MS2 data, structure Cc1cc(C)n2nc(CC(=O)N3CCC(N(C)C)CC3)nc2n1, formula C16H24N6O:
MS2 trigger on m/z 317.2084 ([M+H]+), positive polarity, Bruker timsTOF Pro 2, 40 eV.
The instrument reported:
84.0807 11
107.0607 3
129.1390 5
134.0717 13
161.0827 17
189.0777 100
